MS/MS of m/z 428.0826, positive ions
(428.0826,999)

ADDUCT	[M+H]+
CANDIDATE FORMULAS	C21H18ClN3O3S (-1.0 ppm), C28H14NO2P (-2.1 ppm), C16H20F3NO5S2 (+4.3 ppm), C19H17N5O3S2 (-4.6 ppm); 131 CHNOPSFCl formulas within 5 ppm
FORMULA	C21H18ClN3O3S
INSTRUMENT	Orbitrap ID-X
COLLISION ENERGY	20% (normalized)
